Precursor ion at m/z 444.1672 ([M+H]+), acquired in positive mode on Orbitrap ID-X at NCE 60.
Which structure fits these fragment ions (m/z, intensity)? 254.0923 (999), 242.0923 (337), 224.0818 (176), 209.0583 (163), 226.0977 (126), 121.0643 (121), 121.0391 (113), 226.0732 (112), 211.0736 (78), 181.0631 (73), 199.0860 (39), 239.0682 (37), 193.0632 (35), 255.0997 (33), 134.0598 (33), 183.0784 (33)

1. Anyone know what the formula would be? C24H21N5O4
2. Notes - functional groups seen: methoxy, benzene ring, pyrazole
3. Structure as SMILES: CCOc1cccc(-c2noc(Cn3ccn4nc(-c5cccc(OC)c5)cc4c3=O)n2)c1
4. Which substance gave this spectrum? 5-{[3-(3-ETHOXYPHENYL)-1,2,4-OXADIAZOL-5-YL]METHYL}-2-(3-METHOXYPHENYL)-4H,5H-PYRAZOLO[1,5-A]PYRAZIN-4-ONE
